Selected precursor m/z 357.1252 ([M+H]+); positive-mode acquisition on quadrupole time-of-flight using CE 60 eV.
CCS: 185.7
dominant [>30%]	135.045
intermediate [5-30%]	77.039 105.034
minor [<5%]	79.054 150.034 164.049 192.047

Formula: C19H17FN2O4
Smiles: CN(Cc1ccc2c(c1)OCO2)C(=O)c1cc2c(cc1F)NC(=O)CC2
